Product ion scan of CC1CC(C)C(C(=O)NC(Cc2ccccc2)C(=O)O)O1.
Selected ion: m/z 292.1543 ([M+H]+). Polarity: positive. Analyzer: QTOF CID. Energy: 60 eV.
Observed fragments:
- abundant: 103.055; 120.081
- less abundant: 77.039; 79.054; 81.071; 91.053; 93.071; 99.078; 102.046
- low abundance: 93.058
CCS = 162.8
